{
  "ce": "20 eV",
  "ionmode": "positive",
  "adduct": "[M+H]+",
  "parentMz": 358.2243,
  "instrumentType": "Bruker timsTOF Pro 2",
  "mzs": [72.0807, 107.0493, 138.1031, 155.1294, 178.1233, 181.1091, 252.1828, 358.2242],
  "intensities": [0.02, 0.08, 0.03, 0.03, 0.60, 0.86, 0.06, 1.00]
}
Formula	C19H27N5O2
Fragments	181.1091 C8H13N4O+; 178.1233 C11H16NO+; 107.0493 C7H7O+
Smiles	O=C(NCc1n[nH]c(C(C)(C)C)n1)N1Cc2ccccc2OC(C)(C)C1
